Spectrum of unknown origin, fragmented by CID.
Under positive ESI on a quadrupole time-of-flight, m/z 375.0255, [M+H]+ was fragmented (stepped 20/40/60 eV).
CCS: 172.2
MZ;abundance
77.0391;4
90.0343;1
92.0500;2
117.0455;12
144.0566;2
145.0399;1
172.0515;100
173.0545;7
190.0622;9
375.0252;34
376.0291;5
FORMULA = C16H12BrFN4O
SMILES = CN(C(=O)c1ncn(-c2ccccc2)n1)c1ccc(Br)cc1F
